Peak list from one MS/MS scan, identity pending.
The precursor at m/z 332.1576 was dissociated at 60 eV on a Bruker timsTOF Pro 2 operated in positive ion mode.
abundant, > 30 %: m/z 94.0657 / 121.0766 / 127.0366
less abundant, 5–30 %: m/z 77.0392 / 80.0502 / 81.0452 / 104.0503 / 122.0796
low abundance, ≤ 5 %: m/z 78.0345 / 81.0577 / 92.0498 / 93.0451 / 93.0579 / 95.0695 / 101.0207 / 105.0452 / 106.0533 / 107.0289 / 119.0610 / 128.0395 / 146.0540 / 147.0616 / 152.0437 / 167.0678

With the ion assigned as [M+H]+, the free molecule has mass 332.1576 - 1.0073 = 331.1503.
10 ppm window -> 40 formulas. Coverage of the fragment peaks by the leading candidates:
C18H19F2N3O +2.1 ppm, 96%
C10H18FN9O3 -4.0 ppm, 99%
C11H22N7O3P -5.6 ppm, 98%
C13H22FN5O2S +7.5 ppm, 99%
Both C18H19F2N3O and C10H18FN9O3 annotate the same product ions, yet the formula is C18H19F2N3O (+2.1 ppm, RDBE 10).
Fragment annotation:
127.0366 C7H5F2+, loss of C11H15N3O
81.0577 C5H7N+, loss of C13H13F2N2O
81.0452 C4H5N2+, loss of C14H15F2NO
Product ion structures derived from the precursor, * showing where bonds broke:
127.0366 *Cc1ccc(F)cc1F
81.0452 *Cc1[nH]ncc1*
The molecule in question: 4-{3-[(2,4-difluorophenyl)methyl]azetidine-1-carbonyl}-4,5,6,7-tetrahydro-1H-indazole (C18H19F2N3O), SMILES O=C(C1CCCc2[nH]ncc21)N1CC(Cc2ccc(F)cc2F)C1.
